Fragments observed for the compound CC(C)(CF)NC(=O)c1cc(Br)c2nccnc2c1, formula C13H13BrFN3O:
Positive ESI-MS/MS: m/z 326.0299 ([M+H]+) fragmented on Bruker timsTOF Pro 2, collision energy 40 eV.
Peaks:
326.030:2% "C13H14BrFN3O+" / 251.977:35% "C9H7BrN3O+" / 234.951:37% "C9H4BrN2O+" / 208.972:100%
206.956:17% / 172.051:3% "C9H6N3O+" / 130.054:11% / 129.045:10% "C8H5N2+"
